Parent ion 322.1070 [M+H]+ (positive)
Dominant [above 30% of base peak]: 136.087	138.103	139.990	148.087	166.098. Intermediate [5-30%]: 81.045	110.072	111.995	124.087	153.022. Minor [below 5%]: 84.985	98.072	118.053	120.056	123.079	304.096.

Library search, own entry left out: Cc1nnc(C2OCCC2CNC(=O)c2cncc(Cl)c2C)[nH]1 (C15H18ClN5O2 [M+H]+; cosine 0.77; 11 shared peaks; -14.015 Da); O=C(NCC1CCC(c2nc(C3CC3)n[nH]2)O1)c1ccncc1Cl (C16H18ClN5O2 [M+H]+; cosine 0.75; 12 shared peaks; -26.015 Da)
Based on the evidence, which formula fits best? C14H16ClN5O2
Putative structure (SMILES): CCc1nc(C2COCC2NC(=O)c2ccncc2Cl)n[nH]1
MS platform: Bruker timsTOF Pro 2
Energy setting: 40 eV
Collision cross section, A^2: 171.6
